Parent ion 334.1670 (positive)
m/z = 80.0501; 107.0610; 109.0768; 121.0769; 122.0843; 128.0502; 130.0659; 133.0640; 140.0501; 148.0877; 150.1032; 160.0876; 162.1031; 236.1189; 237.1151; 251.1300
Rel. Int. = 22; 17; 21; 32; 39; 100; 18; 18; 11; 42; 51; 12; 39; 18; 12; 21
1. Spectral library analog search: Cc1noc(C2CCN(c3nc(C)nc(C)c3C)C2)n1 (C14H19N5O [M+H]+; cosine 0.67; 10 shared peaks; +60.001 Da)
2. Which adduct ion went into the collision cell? [M+H]+
3. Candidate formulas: C19H19N5O (+2.3 ppm), C9H25FN5O5P (+6.0 ppm), C16H23N5OS (-7.8 ppm); 35 CHNOPSFCl formulas within 10 ppm
4. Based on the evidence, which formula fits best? C19H19N5O
5. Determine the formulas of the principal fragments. 251.1300 C15H15N4+, 162.1031 C9H12N3+, 150.1032 C8H12N3+, 148.0877 C8H10N3+, 128.0502 C9H6N+, 122.0843 C7H10N2+, 121.0769 C7H9N2+, 80.0501 C5H6N+
6. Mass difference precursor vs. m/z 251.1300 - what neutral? C4H5NO
7. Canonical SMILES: N1C(=O)C2(CN(c3nc(C)nc(C)c3C)CC2C#N)c2ccccc21
8. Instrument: Bruker timsTOF Pro 2
9. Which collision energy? 60 eV
10. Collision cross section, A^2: 183.7
